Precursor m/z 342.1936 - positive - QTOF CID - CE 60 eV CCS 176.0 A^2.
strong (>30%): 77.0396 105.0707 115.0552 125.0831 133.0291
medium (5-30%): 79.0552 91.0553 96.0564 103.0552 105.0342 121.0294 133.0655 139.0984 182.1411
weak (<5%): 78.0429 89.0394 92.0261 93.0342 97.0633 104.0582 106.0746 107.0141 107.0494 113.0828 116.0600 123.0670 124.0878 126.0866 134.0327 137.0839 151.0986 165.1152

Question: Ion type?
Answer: [M+H]+
Question: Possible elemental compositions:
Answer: C18H23N5O2 (+3.4 ppm), C13H29FN3O4P (-4.8 ppm), C10H27N7O4S (+5.3 ppm), C12H28ClN5O4 (+9.8 ppm); 31 CHNOPSFCl formulas within 10 ppm
Question: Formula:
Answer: C18H23N5O2
Question: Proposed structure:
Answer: C=CCOc1ccccc1C(=O)N1CCN(c2nnc(C)n2C)CC1
Question: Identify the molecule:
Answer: 1-(4,5-dimethyl-4H-1,2,4-triazol-3-yl)-4-[2-(prop-2-en-1-yloxy)benzoyl]piperazine
